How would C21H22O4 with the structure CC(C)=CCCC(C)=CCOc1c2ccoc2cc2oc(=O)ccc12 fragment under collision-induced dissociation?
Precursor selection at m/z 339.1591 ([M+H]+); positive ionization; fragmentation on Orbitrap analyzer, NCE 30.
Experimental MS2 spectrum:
81.0696		9 C6H9+
203.0341		100 C11H7O4+
